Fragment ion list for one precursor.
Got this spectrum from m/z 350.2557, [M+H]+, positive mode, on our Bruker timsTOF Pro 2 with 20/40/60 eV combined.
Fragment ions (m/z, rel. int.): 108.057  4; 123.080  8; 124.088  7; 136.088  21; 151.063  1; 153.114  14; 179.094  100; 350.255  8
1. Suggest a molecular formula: C18H31N5O2
2. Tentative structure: CCOC1CC(NC(=O)NCCc2nnc3n2CCC3)C1(CC)CC
